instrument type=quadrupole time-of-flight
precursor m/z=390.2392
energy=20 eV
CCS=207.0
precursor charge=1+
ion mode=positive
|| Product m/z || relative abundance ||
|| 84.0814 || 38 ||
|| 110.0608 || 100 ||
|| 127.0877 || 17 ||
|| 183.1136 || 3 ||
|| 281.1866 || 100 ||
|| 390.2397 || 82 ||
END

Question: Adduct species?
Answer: [M+H]+
Question: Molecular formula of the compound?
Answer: C21H31N3O4
Question: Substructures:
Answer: urea, pyridine, piperidine
Question: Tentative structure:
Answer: O1CCC2(CC1)CC(NC(=O)N1CCC(Oc3ccncc3C)CC1)CCO2
